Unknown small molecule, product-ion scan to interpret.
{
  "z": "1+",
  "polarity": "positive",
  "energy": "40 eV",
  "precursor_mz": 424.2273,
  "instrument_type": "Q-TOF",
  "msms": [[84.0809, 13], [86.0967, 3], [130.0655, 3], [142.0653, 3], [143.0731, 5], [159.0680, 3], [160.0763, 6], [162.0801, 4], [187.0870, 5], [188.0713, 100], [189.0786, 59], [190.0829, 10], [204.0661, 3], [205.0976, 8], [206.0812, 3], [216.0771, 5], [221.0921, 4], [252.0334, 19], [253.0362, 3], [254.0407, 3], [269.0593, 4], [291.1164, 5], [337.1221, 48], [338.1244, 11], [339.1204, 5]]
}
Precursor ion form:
[M+H]+
What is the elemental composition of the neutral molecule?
C21H33N3O4S
What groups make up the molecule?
amide, aniline nitrogen, sulfonamide, benzene ring, piperidine, morpholine
Structure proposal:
CCC(C)(C)NC(=O)c1cc(S(=O)(=O)N2CCCCC2)ccc1N1CCOCC1
